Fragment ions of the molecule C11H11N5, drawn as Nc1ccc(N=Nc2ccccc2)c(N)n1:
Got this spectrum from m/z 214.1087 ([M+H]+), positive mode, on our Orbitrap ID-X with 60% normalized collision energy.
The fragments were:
43.029 91
52.018 69
53.026 213
54.034 73
77.038 99
80.037 999
81.044 79
82.052 316
92.049 52
93.057 469
95.048 293
105.044 43
108.055 122
109.063 189
121.051 213
122.058 172
